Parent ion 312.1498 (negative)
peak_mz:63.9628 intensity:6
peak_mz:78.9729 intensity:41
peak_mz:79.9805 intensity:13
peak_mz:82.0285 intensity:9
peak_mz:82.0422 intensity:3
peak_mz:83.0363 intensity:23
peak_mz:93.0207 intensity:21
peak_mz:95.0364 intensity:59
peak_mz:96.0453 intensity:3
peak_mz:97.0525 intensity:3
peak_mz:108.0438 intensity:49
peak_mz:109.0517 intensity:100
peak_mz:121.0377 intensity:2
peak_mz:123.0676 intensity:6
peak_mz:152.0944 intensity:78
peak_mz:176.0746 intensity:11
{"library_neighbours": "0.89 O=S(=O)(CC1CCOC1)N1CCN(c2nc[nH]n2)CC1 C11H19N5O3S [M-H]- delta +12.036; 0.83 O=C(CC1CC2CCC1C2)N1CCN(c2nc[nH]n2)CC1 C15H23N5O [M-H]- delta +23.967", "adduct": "[M-H]-", "formula": "C13H23N5O2S", "smiles": "O=S(=O)(CC1CCCCC1)N1CCN(c2nc[nH]n2)CC1", "instrument": "Bruker timsTOF Pro 2", "collision_energy": "60 eV", "ccs": "248.2"}
